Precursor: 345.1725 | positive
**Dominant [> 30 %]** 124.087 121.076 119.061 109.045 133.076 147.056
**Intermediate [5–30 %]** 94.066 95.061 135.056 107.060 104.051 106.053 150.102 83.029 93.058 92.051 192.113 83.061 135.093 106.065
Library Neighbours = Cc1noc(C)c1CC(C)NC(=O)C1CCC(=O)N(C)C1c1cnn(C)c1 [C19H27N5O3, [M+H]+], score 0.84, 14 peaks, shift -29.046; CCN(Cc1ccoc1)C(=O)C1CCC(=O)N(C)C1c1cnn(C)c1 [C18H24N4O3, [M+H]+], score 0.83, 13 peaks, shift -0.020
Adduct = [M+H]+
Neutral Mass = 344.1649
Formula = C18H21FN4O2
Fragments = 133.076 C8H9N2+, 124.087 C6H10N3+, 121.076 C7H9N2+, 119.061 C7H7N2+, 109.045 C7H6F+
Smiles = CN1C(=O)CCC(C(=O)NCc2cccc(F)c2)C1c1cnn(C)c1
Instrument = Bruker timsTOF Pro 2
Collision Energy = 60 eV
Ccs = 184.7
